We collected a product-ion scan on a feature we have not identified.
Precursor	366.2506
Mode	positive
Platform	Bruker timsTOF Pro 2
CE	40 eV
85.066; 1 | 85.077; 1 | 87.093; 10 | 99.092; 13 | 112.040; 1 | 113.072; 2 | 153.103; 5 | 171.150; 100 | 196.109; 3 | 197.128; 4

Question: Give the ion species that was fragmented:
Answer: [M+H]+
Question: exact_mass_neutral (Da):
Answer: 365.2427
Question: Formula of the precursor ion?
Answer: C18H32N5O3+
Question: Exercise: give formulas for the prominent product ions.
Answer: 171.150 C9H19N2O+, 99.092 C5H11N2+, 87.093 C4H11N2+
Question: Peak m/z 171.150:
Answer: C9H19N2O+
Question: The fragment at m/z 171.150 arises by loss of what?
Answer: C9H13N3O2
Question: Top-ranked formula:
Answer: C18H31N5O3
Question: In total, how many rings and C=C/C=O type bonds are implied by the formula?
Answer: 6
Question: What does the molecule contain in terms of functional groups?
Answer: tertiary amine; urea; piperazine
Question: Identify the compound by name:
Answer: 4-(oxan-4-yl)-N-{3-[3-(propan-2-yl)-1,2,4-oxadiazol-5-yl]propyl}piperazine-1-carboxamide
Question: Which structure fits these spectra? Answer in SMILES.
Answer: CC(C)c1noc(CCCNC(=O)N2CCN(C3CCOCC3)CC2)n1
